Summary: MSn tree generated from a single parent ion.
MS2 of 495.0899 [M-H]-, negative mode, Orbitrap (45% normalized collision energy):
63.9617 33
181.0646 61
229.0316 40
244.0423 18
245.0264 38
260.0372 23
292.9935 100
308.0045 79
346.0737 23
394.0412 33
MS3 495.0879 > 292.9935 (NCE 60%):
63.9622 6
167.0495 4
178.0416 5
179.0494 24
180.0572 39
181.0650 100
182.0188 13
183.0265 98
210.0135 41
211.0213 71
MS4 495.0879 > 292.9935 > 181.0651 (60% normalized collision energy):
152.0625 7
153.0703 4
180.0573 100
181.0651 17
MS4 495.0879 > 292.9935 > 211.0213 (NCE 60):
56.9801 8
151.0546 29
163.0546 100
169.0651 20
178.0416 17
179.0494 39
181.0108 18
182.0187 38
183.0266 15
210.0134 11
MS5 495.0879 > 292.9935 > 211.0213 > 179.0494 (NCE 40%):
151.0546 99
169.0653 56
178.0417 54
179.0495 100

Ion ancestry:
C21H23N2O8S2- -(C8H14N2O4)-> C13H9O4S2- -(H2O3S)-> C13H7OS- -(S)-> C13H7O-
Which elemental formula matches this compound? C21H24N2O8S2. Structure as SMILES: CCC(NS(=O)(=O)c1ccc2c(c1)Cc1cc(S(=O)(=O)NC(CC)C(=O)O)ccc1-2)C(=O)O.
